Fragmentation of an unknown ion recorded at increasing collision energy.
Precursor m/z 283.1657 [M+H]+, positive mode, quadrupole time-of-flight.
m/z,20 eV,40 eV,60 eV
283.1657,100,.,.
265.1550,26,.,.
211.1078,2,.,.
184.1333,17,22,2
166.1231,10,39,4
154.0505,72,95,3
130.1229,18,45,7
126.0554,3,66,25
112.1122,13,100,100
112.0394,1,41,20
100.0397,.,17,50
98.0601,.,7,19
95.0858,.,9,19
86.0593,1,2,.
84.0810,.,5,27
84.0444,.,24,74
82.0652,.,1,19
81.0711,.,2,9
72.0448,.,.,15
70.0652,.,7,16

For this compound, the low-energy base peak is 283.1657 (C14H23N2O4+) and the high-energy base peak is 112.1122 (C7H14N+).
1. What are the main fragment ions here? 265.1550 C14H21N2O3+; 184.1333 C10H18NO2+; 166.1231 C10H16NO+; 154.0505 C7H8NO3+; 130.1229 C7H16NO+; 126.0554 C6H8NO2+; 112.1122 C7H14N+; 112.0394 C5H6NO2+
2. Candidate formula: C14H22N2O4
3. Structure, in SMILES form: O=C1CCC(=O)N1CCC(=O)N1CC(C)OC(C)(C)C1
